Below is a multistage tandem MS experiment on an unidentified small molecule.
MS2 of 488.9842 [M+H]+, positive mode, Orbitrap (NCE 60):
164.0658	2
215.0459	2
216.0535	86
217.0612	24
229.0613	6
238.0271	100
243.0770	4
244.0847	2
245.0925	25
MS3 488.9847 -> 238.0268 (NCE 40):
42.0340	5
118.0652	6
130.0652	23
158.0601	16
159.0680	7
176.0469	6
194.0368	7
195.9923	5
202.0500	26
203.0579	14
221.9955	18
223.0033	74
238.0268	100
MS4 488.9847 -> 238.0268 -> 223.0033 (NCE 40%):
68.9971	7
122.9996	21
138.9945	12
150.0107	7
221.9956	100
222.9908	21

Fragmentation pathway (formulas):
C19H16Cl3N2O5S+ -(C8H7Cl2NO2S)-> C11H9ClNO3+ -(CH3)-> C10H6ClNO3+
MolecularFormula: C19H15Cl3N2O5S. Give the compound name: Vonafexor. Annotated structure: O=C(O)c1cc2c(Cl)c(N3CCN(S(=O)(=O)c4c(Cl)cccc4Cl)CC3)ccc2o1.
